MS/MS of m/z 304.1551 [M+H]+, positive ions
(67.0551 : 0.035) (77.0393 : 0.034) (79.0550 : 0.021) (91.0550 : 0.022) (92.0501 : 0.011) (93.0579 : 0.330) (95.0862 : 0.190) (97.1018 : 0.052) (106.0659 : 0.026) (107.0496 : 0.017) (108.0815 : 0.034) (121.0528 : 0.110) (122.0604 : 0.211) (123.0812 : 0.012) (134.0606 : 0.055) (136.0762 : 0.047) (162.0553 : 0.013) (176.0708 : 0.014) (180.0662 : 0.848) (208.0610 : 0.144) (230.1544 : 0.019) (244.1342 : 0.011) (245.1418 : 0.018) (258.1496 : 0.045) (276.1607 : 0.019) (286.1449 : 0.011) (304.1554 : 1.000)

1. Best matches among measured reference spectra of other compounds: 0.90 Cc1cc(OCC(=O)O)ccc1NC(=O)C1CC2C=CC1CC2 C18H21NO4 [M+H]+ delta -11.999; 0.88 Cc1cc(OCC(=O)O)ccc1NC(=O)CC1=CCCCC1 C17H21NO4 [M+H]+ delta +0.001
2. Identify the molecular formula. C17H21NO4
3. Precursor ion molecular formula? C17H22NO4+
4. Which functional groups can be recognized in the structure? carboxylic acid; amide; benzene ring
5. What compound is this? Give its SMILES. Cc1cc(OCC(=O)O)ccc1NC(=O)C1CCC=CCC1
6. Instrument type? Bruker timsTOF Pro 2
7. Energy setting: stepped 20/40/60 eV
8. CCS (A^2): 177.8
